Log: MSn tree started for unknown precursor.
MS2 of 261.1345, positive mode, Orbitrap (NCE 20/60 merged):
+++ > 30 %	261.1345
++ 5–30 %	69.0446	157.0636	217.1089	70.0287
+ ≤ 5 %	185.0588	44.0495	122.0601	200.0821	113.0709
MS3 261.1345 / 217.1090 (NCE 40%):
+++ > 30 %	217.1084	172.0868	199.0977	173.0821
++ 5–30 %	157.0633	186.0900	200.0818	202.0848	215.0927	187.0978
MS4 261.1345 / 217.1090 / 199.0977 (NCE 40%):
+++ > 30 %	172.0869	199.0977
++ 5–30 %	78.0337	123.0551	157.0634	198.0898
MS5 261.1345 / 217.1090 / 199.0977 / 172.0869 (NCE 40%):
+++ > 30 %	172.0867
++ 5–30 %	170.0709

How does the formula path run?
C13H17N4O2+, minus C2H4O gives C11H13N4O+, minus H2O gives C11H11N4+, minus CHN gives C10H10N3+
Question: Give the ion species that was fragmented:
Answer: [M+H]+
Question: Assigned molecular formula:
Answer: C13H16N4O2
Question: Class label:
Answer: Benzenoids > Benzene and substituted derivatives > Aniline and substituted anilines
Question: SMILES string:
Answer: COc1ccc(Nc2nccc(NCCO)n2)cc1
Question: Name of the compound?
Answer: Cardiogenol C
